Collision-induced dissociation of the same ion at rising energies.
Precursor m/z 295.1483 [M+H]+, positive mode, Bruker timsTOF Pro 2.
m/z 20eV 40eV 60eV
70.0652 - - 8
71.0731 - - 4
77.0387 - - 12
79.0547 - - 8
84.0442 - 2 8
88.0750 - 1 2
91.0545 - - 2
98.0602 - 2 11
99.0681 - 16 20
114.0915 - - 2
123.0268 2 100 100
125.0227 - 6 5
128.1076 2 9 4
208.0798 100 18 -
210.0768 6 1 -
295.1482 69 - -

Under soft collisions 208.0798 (C11H14NOS+) leads; under hard collisions 123.0268 (C7H7S+) leads.
Fragments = 208.0798 C11H14NOS+, 123.0268 C7H7S+, 99.0681 C5H9NO+, 98.0602 C5H8NO+, 77.0387 C6H5+
Formula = C15H22N2O2S
Smiles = O=C(CSc1ccccc1)NCC(C)N1CCOCC1
